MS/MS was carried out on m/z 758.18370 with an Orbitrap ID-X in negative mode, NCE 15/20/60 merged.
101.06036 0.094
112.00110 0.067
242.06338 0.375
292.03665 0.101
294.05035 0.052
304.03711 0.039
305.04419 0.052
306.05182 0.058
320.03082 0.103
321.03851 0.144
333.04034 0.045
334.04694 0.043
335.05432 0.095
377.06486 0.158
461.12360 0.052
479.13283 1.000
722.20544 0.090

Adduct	[M+Cl]-
Neutral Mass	723.2139
Formula	C34H36F3NO13
Fragments	722.20544 C34H35F3NO13-, 333.04034 C19H9O6-, 112.00110 C2HF3NO-, 101.06036 C5H9O2-
Smiles	CCCCC(=O)OCC(=O)C1(O)Cc2c(O)c3c(c(O)c2C(OC2CC(NC(=O)C(F)(F)F)C(O)C(C)O2)C1)C(=O)c1c(OC)cccc1C3=O
Name	Valrubicin
